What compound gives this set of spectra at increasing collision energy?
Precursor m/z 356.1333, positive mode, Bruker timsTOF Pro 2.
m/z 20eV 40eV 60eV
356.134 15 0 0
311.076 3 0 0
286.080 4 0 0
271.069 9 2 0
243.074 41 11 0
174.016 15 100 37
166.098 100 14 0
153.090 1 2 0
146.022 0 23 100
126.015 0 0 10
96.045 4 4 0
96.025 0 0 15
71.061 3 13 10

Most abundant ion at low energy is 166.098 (C8H12N3O+); at high energy it is 146.022 (C6H3F3N+).
1. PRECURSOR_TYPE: [M+H]+
2. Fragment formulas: 243.074 C11H10F3N2O+; 174.016 C7H3F3NO+; 166.098 C8H12N3O+; 146.022 C6H3F3N+
3. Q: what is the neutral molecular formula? C15H16F3N5O2
4. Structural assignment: CN(C)c1noc(C2CCCN2C(=O)c2ccnc(C(F)(F)F)c2)n1
